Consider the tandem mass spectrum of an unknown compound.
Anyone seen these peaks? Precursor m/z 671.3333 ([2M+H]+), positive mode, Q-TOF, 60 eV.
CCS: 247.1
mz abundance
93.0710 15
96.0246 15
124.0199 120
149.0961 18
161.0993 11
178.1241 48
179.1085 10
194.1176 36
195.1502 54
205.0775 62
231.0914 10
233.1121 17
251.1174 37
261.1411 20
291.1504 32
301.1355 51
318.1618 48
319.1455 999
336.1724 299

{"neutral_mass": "335.1645", "precursor_ion": "C34H45F2N6O6+", "formula": "C17H22FN3O3", "smiles": "NC(=O)C1CCOC1CC1CCN(C(=O)c2cncc(F)c2)CC1"}
